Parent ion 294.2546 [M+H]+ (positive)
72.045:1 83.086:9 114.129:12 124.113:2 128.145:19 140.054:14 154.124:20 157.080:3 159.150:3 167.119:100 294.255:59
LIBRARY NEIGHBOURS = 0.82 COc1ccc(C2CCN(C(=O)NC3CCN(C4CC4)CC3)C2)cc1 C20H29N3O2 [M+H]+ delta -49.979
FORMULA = C17H31N3O
PRECURSOR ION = C17H32N3O+
FRAGMENTS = 167.119 C9H15N2O+; 154.124 C9H16NO+; 128.145 C8H18N+; 114.129 C7H16N+; 83.086 C6H11+
SMILES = N(CC)(C(=O)NC1CCN(CC=C)CC1)C1CCCCC1
INSTRUMENT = Bruker timsTOF Pro 2
COLLISION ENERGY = 20 eV
CCS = 175.5
